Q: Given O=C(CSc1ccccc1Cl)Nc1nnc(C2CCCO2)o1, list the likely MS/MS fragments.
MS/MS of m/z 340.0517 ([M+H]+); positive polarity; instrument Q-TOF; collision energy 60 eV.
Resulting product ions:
msms:
  71.0499: 100  # C4H7O+
  86.0355: 15  # C2H4N3O+
  110.9806: 2
  111.0003: 4  # C6H4Cl+
  121.0111: 9  # C7H5S+
  121.0289: 2
  122.0189: 7  # C7H6S+
  156.0771: 8  # C6H10N3O2+
  156.9871: 24  # C7H6ClS+
